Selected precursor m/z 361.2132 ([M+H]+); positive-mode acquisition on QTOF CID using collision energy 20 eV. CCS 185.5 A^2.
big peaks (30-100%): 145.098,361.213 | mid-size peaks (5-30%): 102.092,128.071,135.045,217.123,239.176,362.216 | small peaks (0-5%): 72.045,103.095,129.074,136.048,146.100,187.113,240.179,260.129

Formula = C20H28N2O4
Fragments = 239.176 C13H23N2O2+; 217.123 C14H17O2+; 145.098 C6H13N2O2+; 135.045 C8H7O2+; 128.071 C6H10NO2+; 102.092 C5H12NO+
Smiles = CC1COCCN1C(=O)NCC1(c2ccc3c(c2)OCO3)CCCCC1
